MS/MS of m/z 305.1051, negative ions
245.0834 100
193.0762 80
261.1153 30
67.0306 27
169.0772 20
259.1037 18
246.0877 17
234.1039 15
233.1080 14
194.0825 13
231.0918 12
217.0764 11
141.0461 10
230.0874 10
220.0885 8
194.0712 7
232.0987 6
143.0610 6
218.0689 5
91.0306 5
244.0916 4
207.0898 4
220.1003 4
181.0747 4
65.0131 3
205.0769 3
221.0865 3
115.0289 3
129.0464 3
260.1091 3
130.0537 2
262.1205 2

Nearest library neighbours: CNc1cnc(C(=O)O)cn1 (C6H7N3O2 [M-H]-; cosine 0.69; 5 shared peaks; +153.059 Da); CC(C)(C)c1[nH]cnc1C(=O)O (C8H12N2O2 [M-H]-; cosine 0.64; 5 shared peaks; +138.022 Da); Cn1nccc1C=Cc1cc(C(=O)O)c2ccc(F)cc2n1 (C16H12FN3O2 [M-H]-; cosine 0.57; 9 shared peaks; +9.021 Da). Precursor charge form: [M-H]-. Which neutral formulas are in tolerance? C12H17F3N4S (-0.7 ppm), C17H14N4O2 (+2.3 ppm), C13H22O6S (-4.4 ppm); 44 CHNOPSFCl formulas within 10 ppm. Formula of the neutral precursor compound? C17H14N4O2. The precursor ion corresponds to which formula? C17H13N4O2-. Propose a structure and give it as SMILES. Cn1nccc1C=Cc1nc(-c2ccccc2)ncc1C(=O)O. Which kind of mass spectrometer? Bruker timsTOF Pro 2. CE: 40 eV. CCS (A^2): 177.6.
